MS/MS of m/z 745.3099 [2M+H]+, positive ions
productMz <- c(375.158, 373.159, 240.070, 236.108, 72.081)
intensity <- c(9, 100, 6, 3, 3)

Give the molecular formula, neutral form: C20H24N2O3S
Formula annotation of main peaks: 240.070 C11H14NO3S+; 236.108 C16H14NO+
Compute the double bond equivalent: 10
Substructures: amide; sulfonamide; benzene ring
Structure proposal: CCN(CC)S(=O)(=O)c1cccc(C(=O)N2CCc3ccccc3C2)c1
Instrument: Bruker timsTOF Pro 2
Energy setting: stepped 20/40/60 eV
Collision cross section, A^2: 262.3
